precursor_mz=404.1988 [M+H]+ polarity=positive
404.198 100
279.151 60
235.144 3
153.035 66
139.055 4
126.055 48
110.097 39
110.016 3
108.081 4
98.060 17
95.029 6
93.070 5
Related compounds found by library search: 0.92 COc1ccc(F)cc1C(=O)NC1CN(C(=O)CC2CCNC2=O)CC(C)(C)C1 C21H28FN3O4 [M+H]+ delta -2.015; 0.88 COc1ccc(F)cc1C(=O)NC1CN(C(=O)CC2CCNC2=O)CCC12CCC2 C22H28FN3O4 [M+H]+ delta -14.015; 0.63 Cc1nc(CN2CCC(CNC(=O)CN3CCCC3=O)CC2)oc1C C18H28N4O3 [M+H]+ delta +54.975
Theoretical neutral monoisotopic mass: 403.1907
Which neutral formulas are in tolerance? C21H26FN3O4 (+2.0 ppm), C11H24F3N9O4 (+2.9 ppm), C22H27F2N3S (+5.3 ppm), C16H32F3N3OS2 (-5.9 ppm); 98 CHNOPSFCl formulas within 10 ppm
Formula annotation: C21H26FN3O4
Please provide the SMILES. COc1ccc(F)cc1C(=O)NC1CN(C(=O)CC2CCNC2=O)CC2(CC2)C1
Instrument: Bruker timsTOF Pro 2
Energy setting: 20/40/60 eV combined
Collision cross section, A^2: 194.1
